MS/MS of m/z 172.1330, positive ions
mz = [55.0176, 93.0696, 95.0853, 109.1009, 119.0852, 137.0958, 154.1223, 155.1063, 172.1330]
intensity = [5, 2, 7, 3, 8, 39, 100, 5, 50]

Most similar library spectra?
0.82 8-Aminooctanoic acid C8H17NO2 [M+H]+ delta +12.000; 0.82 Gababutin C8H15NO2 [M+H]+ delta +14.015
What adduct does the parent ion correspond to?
[M+H]+
Neutral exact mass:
171.1259
Which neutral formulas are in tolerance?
C9H17NO2 (-1.2 ppm)
Proposed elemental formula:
C9H17NO2
Formula, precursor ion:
C9H18NO2+
Major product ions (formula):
155.1063 C9H15O2+; 154.1223 C9H16NO+; 137.0958 C9H13O+; 119.0852 C9H11+; 109.1009 C8H13+; 95.0853 C7H11+; 55.0176 C3H3O+
What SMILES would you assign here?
NCC1(CC(=O)O)CCCCC1
So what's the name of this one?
gabapentin
Which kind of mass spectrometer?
Orbitrap ID-X
CE:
20% (normalized)
